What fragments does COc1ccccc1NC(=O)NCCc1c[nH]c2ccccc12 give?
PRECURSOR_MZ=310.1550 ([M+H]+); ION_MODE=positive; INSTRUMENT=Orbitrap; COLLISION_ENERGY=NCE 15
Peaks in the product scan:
124.0756	100
144.0807	64
161.1072	8
187.0866	48
310.1549	11
